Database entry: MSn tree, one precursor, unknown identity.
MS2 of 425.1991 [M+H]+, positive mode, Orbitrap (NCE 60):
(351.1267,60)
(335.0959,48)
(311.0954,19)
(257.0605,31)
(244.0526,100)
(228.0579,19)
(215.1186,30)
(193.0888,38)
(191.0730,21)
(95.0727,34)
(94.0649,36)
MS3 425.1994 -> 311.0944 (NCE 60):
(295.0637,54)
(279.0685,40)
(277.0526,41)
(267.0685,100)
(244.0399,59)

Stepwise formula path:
C25H30ClN2O2+ -(C7H14O)-> C18H16ClN2O+
Proposed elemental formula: C25H29ClN2O2
Which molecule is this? Cav 2.2 blocker 1
Report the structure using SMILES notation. COc1ccccc1-n1nc(C2CC(C)(C)OC(C)(C)C2)cc1-c1ccc(Cl)cc1
